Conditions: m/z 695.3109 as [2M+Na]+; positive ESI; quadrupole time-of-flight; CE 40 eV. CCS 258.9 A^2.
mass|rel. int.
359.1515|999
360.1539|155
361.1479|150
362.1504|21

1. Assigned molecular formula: C18H25ClN2O2
